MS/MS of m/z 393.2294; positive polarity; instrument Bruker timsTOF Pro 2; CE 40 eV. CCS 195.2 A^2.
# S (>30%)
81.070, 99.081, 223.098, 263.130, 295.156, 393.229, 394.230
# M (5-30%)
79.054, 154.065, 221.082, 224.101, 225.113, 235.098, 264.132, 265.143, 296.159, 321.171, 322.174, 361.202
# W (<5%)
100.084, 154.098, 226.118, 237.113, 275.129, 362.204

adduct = [M+H]+
fragments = 361.202 C22H25N4O+, 321.171 C19H21N4O+, 295.156 C17H19N4O+, 263.130 C16H15N4+, 225.113 C13H13N4+, 223.098 C13H11N4+, 99.081 C6H11O+, 81.070 C6H9+
neutral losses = CH4O (methanol) to 361.202
formula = C23H28N4O2
groups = methoxy, benzene ring
smiles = COC1(C)CN(c2nnc(-c3cccc4ccccc34)n2CC2CCCCO2)C1
